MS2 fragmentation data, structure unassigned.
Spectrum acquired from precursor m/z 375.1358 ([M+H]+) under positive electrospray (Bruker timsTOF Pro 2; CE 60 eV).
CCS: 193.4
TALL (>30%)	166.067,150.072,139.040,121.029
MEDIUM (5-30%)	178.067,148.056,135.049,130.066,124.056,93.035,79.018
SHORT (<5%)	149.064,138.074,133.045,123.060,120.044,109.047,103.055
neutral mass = 374.1278
precursor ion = C19H20FN2O5+
fragments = 178.067 C10H9FNO+, 166.067 C9H9FNO+, 150.072 C9H9FN+, 148.056 C9H7FN+, 135.049 C8H6FN+, 124.056 C7H7FN+, 103.055 C8H7+
formula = C19H19FN2O5
rdbe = 11
groups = carboxylic acid; amide; lactam; benzene ring; furan; aryl fluoride
smiles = Cc1oc(CNC(=O)CCN2C(=O)CCc3cc(F)ccc32)cc1C(=O)O
name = 5-{[3-(6-fluoro-2-oxo-1,2,3,4-tetrahydroquinolin-1-yl)propanamido]methyl}-2-methylfuran-3-carboxylic acid
